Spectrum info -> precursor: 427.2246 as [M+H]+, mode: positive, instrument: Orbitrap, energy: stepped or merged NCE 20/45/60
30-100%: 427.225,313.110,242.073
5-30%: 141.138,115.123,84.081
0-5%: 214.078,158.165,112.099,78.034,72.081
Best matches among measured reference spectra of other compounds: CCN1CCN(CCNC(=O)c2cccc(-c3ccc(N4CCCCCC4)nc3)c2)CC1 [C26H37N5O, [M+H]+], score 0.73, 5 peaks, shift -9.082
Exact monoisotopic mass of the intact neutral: 426.2180
Provide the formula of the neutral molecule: C22H27FN6O2
Formula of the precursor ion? C22H28FN6O2+
Give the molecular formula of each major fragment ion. 313.110 C16H14FN4O2+; 242.073 C13H9FN3O+; 141.138 C8H17N2+; 115.123 C6H15N2+; 84.081 C5H10N+
Structural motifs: amide, tertiary amine, benzene ring, pyridine, piperazine, imidazole, aryl fluoride
Assigned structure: CCN1CCN(CCNC(=O)Cn2c(=O)n(-c3ccc(F)cc3)c3ncccc32)CC1
Chemical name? N-[2-(4-ETHYLPIPERAZIN-1-YL)ETHYL]-2-[3-(4-FLUOROPHENYL)-2-OXO-1H,2H,3H-IMIDAZO[4,5-B]PYRIDIN-1-YL]ACETAMIDE
